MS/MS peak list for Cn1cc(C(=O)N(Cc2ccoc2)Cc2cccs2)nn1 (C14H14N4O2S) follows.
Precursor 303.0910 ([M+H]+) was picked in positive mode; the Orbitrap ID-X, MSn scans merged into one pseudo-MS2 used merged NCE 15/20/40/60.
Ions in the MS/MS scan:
strong (>30%): 97.0104 115.0541 134.0183 149.0418 177.0368
medium (5-30%): 42.0338 44.9793 53.0385 91.0541 105.0698 110.0349 110.9898 116.0619 128.0454 135.0262 139.0613
